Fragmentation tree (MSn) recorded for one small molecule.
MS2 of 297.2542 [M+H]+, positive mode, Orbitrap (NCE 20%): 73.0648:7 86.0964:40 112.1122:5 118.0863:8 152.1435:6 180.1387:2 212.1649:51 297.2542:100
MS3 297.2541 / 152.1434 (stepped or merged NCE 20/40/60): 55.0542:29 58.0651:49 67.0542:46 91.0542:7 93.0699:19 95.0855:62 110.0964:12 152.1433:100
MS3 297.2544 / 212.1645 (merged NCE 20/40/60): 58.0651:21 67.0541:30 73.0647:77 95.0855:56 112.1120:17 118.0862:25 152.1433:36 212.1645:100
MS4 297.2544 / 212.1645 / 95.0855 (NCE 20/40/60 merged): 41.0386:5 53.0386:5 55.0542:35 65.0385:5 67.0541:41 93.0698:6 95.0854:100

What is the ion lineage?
C17H33N2O2+, minus C7H15NO2 gives C10H18N+
C17H33N2O2+, minus C5H11N gives C12H22NO2+, minus C5H11NO2 gives C7H11+
What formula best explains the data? C17H32N2O2. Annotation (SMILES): COC(C)(C)C(=O)NCC1(N2CCCCC2)CCCCC1.
